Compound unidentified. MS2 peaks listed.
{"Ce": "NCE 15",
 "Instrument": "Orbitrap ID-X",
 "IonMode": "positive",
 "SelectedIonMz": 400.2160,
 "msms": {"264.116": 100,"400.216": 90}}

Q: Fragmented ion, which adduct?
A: [M+H]+
Q: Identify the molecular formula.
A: C21H29N5OS
Q: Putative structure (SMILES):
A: CCC1CCCCN1c1cc(SCC(=O)Nc2ccc(N(C)C)cc2)ncn1
Q: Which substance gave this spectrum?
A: N-[4-(DIMETHYLAMINO)PHENYL]-2-{[6-(2-ETHYLPIPERIDIN-1-YL)PYRIMIDIN-4-YL]SULFANYL}ACETAMIDE
